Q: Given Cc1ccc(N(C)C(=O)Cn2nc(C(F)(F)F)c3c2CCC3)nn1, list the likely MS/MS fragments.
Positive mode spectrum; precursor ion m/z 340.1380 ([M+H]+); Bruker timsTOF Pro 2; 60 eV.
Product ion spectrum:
189.064 6 C8H8F3N2+
169.058 4 C8H7F2N2+
164.082 11 C8H10N3O+
142.047 2 C7H6F2N+
136.087 100 C7H10N3+
129.040 2
124.087 3 C6H10N3+
119.061 4 C7H7N2+
110.072 17
109.077 12 C6H9N2+
108.069 7
107.061 5
95.061 8
93.045 5
82.066 5
81.058 8
80.050 9
CCS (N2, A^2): 172.1
